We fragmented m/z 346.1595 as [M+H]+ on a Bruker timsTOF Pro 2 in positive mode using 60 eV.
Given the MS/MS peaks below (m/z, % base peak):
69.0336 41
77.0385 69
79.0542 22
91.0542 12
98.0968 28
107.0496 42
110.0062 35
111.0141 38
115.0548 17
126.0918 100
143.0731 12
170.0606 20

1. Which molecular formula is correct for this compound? C18H23N3O2S
2. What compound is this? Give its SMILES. N1(CC(C)NCc2csc(COc3ccccc3)n2)CCCC1=O
3. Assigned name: 1-[2-({[2-(phenoxymethyl)-1,3-thiazol-4-yl]methyl}amino)propyl]pyrrolidin-2-one
